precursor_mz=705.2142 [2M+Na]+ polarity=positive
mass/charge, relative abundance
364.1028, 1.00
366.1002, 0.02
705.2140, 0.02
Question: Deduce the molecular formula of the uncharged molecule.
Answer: C16H23NO3S2
Question: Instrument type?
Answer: Bruker timsTOF Pro 2
Question: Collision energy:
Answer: 20 eV
Question: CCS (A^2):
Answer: 267.7
